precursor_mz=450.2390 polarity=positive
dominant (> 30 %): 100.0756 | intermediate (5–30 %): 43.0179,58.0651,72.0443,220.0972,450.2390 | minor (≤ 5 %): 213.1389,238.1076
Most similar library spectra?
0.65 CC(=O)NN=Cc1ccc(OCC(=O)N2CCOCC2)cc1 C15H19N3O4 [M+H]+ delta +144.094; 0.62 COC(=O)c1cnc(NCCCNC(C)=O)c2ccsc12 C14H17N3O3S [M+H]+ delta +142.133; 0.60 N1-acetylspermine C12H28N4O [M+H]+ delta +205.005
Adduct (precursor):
[M+H]+
Formulas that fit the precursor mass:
C26H31N3O4 (+0.6 ppm), C18H32F5N3O4 (+0.9 ppm), C14H34F3N9S2 (-3.0 ppm), C13H36ClN9O4S (+3.9 ppm), C17H38Cl2FN5O3 (-4.1 ppm); 59 CHNOPSFCl formulas within 5 ppm
Formula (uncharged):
C26H31N3O4
Annotation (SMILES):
CC(=O)NCCCOc1ccc(C(=O)N2CCC(N3C(=O)CCc4ccccc43)CC2)cc1
MS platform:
Orbitrap ID-X, MSn scans merged into one pseudo-MS2
Energy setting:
NCE 20/30/40/60 merged
